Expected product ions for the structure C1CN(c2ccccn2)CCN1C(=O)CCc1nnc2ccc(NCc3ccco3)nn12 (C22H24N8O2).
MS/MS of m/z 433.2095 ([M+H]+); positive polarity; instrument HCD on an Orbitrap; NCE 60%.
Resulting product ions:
strong (>30%): 81.0330 [C5H5O+]
medium (5-30%): 228.0877 [C11H10N5O+] 270.0985 [C13H12N5O2+] 53.0383 [C4H5+]
weak (<5%): 190.0719 [C8H8N5O+]
